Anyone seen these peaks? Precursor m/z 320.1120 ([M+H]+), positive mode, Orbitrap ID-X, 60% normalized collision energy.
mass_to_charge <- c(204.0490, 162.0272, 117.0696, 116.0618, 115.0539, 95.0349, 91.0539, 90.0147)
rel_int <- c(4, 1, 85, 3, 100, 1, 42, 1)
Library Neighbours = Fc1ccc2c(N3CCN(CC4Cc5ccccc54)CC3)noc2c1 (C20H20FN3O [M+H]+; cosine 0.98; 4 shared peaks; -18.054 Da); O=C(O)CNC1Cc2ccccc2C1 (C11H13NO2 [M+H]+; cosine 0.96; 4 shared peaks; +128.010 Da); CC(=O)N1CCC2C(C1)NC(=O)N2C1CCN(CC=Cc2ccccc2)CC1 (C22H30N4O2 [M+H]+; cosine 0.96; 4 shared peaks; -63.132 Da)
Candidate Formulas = C10H18FN7S2 (-0.6 ppm), C15H12F3N5 (+0.8 ppm), C16H17NO6 (-2.7 ppm); 25 CHNOPSFCl formulas within 5 ppm
Formula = C15H12F3N5
Diagnostic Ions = 91.0539 = benzyl/tropylium
Smiles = FC(F)(F)c1cc(NCC2Cc3ccccc32)n2ncnc2n1
Name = N-({bicyclo[4.2.0]octa-1,3,5-trien-7-yl}methyl)-5-(trifluoromethyl)-[1,2,4]triazolo[1,5-a]pyrimidin-7-amine
